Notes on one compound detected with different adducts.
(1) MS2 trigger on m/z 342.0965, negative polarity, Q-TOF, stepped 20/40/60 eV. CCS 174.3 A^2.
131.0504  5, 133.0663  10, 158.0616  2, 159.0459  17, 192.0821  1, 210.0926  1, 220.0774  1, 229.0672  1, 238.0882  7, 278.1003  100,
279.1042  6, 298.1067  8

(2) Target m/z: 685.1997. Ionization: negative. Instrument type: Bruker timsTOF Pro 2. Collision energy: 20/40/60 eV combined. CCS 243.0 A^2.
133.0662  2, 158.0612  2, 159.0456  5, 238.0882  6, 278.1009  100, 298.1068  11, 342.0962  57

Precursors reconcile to 343.1038 from 342.0965 as [M-H]-, 343.1035 from 685.1997 as [2M-H]-.
Formula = C16H16F3NO4
Fragments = from the [M-H]- precursor, 298.1067 C15H15F3NO2-; 278.1003 C15H14F2NO2-; 133.0663 C9H9O-; 131.0504 C9H7O-
Smiles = O=C(C1CCOc2ccccc21)N1CCC(C(=O)O)(C(F)(F)F)C1
